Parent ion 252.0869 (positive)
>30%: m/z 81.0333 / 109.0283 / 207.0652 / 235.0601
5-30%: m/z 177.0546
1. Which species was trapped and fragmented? [M+NH4]+
2. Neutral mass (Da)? 234.0528
3. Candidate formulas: C8H6F4N4 (+0.9 ppm), C12H10O5 (+1.1 ppm), C13H14S2 (-2.6 ppm); 8 CHNOPSFCl formulas within 5 ppm
4. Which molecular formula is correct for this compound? C12H10O5
5. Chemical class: Organooxygen compounds
6. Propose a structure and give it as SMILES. C(OCc1ccc(C=O)o1)c1ccc(C=O)o1
7. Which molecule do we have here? Cirsiumaldehyde
8. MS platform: Orbitrap ID-X
9. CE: NCE 15%
